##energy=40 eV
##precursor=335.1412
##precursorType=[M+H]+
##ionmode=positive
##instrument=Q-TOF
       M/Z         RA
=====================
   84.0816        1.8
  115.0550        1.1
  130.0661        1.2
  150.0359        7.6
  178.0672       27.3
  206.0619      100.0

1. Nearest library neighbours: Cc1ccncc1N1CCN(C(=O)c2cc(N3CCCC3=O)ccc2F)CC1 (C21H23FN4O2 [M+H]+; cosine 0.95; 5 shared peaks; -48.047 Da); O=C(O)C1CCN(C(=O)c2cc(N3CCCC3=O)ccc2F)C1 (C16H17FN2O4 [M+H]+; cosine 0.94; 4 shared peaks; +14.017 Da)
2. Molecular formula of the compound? C17H19FN2O4
3. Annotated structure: O=C(O)C1CCCCN1C(=O)c1cc(N2CCCC2=O)ccc1F
